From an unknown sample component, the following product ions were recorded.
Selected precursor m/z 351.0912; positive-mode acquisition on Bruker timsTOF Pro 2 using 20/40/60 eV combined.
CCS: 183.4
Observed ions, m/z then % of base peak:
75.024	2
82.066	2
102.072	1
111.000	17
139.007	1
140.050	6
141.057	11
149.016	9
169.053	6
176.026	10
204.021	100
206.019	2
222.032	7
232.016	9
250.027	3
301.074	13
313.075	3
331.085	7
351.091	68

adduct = [M+H]+
formula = C17H16ClFN2O3
smiles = O=C(c1cccc(Oc2ccc(Cl)cc2)n1)N1CCC(F)(CO)C1
